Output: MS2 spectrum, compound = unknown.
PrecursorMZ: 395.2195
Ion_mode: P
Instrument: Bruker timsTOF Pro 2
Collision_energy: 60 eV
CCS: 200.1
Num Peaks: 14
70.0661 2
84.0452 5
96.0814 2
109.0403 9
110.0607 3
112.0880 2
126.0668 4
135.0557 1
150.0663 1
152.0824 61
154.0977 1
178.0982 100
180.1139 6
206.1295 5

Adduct [M+H]+ -> M = 395.2195 - 1.0073 = 394.2122 Da
Formula: C21H26N6O2, +1.3 ppm, RDBE 12 (one of 65 candidates at 10 ppm).
Product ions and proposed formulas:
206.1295 C11H16N3O+, loss of C10H11N3O
180.1139 C9H14N3O+, loss of C12H13N3O
178.0982 C9H12N3O+, loss of C12H15N3O
152.0824 C7H10N3O+, loss of C14H17N3O
109.0403 C5H5N2O+, loss of C16H22N4O
Fragment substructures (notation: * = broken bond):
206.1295 *CCN(CC*)c1nc(C)cc(OCC)n1
152.0824 *N(*)c1nc(C)cc(OCC)n1
109.0403 *Oc1cc(C)nc(*)n1
Final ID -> CCOc1cc(C)nc(N2CCN(C(C)c3nc4ccccc4c(=O)[nH]3)CC2)n1 | C21H26N6O2
